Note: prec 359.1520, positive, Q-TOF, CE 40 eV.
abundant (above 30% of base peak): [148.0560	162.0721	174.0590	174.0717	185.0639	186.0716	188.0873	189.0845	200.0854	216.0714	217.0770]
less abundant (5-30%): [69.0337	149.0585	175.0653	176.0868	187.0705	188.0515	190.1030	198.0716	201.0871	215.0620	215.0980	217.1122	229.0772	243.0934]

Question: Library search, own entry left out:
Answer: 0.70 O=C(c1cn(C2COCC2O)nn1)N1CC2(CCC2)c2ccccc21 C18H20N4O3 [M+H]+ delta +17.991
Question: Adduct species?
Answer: [M+H]+
Question: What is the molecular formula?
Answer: C18H19FN4O3
Question: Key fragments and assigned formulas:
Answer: 188.0873 C12H11FN+; 186.0716 C12H9FN+; 185.0639 C12H8FN+; 162.0721 C10H9FN+; 148.0560 C9H7FN+
Question: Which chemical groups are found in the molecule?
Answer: amide, alcohol, benzene ring, aryl fluoride
Question: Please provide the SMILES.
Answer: c1ccc(F)c2c1N(C(=O)c1cn(C3COCC3O)nn1)CC21CCC1
